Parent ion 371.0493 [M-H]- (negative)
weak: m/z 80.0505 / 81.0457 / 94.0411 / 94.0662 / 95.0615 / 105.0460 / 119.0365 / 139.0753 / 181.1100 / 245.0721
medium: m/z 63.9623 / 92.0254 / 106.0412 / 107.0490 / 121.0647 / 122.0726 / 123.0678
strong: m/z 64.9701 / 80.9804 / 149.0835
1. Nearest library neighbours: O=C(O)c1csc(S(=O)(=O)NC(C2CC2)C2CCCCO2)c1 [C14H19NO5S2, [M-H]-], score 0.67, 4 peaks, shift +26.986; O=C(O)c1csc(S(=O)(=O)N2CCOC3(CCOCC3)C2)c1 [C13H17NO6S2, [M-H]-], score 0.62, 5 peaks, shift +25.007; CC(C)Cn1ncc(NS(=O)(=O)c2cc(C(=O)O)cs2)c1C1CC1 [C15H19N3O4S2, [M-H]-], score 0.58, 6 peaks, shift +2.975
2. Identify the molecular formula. C13H16N4O5S2
3. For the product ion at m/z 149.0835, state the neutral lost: C6H6O5S2
4. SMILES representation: COCCn1nnc2c1CCN(S(=O)(=O)c1cc(C(=O)O)cs1)C2
5. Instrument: Orbitrap ID-X
6. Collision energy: NCE 60
